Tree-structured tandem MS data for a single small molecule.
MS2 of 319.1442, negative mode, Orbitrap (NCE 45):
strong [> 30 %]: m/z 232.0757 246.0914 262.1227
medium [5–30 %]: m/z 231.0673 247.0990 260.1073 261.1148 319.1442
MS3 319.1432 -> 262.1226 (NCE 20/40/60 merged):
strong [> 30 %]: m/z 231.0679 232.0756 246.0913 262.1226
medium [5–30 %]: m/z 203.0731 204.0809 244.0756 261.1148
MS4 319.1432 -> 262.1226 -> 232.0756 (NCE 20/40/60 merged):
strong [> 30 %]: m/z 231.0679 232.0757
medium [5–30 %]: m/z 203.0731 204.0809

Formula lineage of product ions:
C20H19N2O2- -(C2H3NO)-> C18H16NO- -(C2H6)-> C16H10NO-
Q: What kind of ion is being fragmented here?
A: [M-H]-
Q: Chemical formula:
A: C20H20N2O2
Q: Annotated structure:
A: COc1cccc(-c2[nH]c3ccccc3c2C2CCC(=O)N2C)c1
